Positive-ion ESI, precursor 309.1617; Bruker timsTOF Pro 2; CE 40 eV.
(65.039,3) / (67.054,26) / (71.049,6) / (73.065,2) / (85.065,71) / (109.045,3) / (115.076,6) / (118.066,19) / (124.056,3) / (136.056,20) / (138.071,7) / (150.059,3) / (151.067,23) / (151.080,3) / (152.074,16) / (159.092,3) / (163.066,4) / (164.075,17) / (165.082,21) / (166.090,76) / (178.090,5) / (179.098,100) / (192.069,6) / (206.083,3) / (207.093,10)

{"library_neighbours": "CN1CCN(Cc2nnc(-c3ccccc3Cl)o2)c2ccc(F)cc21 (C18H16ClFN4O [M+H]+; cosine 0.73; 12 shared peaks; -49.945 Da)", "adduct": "[M+H]+", "formula": "C16H21FN2O3", "smiles": "CN1CCN(C(=O)COCC2CCCO2)c2ccc(F)cc21"}
